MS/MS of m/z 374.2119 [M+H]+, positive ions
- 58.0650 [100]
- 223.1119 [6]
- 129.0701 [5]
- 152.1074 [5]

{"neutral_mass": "373.2042", "candidate_formulas": "C17H29ClFN5O (+0.4 ppm), C25H27NO2 (+1.2 ppm), C22H28FNO3 (-1.9 ppm); 26 CHNOPSFCl formulas within 5 ppm", "formula": "C25H27NO2", "fragments": "223.1119 C16H15O+; 152.1074 C9H14NO+; 129.0701 C10H9+; 58.0650 C3H8N+", "class": "Phenylpropanoids and polyketides / Stilbenes", "name": "Endoxifen", "smiles": "c1(C(=C(CC)c2ccccc2)c2ccc(OCCNC)cc2)ccc(O)cc1", "reported_from": "Homo sapiens", "instrument": "Orbitrap ID-X", "collision_energy": "30% (normalized)"}
